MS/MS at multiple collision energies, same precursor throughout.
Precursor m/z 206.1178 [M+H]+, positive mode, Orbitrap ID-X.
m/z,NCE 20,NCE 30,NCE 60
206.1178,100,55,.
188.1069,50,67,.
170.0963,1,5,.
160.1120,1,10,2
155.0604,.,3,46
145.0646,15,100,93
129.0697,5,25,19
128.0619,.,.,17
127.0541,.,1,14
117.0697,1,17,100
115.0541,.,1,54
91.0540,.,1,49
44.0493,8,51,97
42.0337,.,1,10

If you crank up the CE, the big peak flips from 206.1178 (C12H16NO2+) to 117.0697 (C9H9+).
FRAGMENTS: 188.1069 C12H14NO+, 160.1120 C11H14N+, 145.0646 C10H9O+, 129.0697 C10H9+, 128.0619 C10H8+, 127.0541 C10H7+, 117.0697 C9H9+, 115.0541 C9H7+
FORMULA: C12H15NO2
SMILES: CN1CC(C(=O)O)C(c2ccccc2)C1
